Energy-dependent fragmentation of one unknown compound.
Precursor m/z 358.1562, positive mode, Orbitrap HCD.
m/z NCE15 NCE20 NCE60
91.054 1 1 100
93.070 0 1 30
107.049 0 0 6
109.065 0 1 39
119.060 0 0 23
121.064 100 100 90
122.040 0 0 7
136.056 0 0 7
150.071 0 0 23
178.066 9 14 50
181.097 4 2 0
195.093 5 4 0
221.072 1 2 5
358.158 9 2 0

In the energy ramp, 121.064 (C8H9O+) starts as the base peak and 91.054 (C7H7+) ends as it.
ADDUCT: [M+H]+
FORMULA: C19H20FN3O3
SMILES: COc1ccccc1CNC(=O)NC1CC(=O)N(c2cccc(F)c2)C1
